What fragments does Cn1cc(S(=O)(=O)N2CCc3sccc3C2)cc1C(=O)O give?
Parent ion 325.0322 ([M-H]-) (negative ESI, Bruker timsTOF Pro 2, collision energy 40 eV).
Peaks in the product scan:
+ (≤ 5 %):
94.0295 [C5H4NO-] 157.0073 [C5H5N2O2S-]
++ (5–30 %):
78.0351 [C5H4N-] 80.0505 [C5H6N-] 96.0457 [C5H6NO-] 159.0236 [C5H7N2O2S-] 202.0001 [C7H8NO2S2-]
+++ (> 30 %):
109.0115 [C6H5S-] 141.9965 [C5H4NO2S-] 143.0041 [C5H5NO2S-] 144.0122 [C5H6NO2S-] 281.0423 [C12H13N2O2S2-]
